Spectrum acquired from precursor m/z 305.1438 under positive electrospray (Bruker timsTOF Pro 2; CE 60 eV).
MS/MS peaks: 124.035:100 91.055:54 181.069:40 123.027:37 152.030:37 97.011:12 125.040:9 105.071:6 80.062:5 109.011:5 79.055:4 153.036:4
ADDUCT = [M+H]+
NEUTRAL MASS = 304.1358
PRECURSOR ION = C15H21N4OS+
FRAGMENTS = 181.069 C10H13OS+; 124.035 C7H8S+; 123.027 C7H7S+; 109.011 C6H5S+
FORMULA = C15H20N4OS
RDBE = 8
GROUPS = amide; thiophene; pyrimidine
SMILES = CCCc1sc(C(=O)NCc2nccc(N)n2)cc1CC
